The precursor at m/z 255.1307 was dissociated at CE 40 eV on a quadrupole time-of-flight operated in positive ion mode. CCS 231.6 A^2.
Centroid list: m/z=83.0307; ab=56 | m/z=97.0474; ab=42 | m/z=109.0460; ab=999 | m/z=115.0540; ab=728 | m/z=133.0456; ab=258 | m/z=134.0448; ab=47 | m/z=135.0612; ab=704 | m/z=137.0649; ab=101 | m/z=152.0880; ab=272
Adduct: [M+H]+
Formula: C13H16F2N2O
Smiles: N(CCCF)C(=O)NC1CC1c1cccc(F)c1
